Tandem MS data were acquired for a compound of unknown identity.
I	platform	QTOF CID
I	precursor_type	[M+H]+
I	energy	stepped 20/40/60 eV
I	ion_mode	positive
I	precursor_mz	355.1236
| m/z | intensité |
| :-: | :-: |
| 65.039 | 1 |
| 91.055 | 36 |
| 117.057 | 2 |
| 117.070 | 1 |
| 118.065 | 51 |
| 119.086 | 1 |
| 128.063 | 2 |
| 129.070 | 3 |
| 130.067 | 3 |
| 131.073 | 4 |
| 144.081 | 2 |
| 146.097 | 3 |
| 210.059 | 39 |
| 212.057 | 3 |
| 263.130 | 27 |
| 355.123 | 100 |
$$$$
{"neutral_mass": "354.1150", "precursor_ion": "C18H19N4O2S+", "fragments": "210.059 C10H12NO2S+, 118.065 C8H8N+, 91.055 C7H7+", "diagnostic_ions": "91.055 = benzyl/tropylium", "formula": "C18H18N4O2S", "rdbe": "12", "groups": "aniline nitrogen; sulfonamide; benzene ring; pyrimidine", "smiles": "O=S1(=O)CCCN1c1cccc(CNc2ncnc3ccccc23)c1", "name": "2-(3-{[(quinazolin-4-yl)amino]methyl}phenyl)-1lambda6,2-thiazolidine-1,1-dione"}
